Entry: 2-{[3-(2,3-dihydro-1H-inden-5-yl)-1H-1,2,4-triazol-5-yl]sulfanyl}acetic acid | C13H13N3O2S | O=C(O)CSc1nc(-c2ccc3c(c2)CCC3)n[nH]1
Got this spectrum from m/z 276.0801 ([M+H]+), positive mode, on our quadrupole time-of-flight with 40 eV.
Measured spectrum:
abundant at m/z 144.0818 / 230.0756 [C12H12N3S+].
less abundant at m/z 143.0737 / 142.0661 / 171.0925 / 87.0022.
low abundance at m/z 186.1038 [C11H12N3+] / 203.0641 / 217.0673 / 216.0602 [C11H10N3S+] / 201.0498 [C11H9N2S+] / 115.0554 [C9H7+] / 117.0707 [C9H9+].
Ion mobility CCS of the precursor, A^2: 163.9
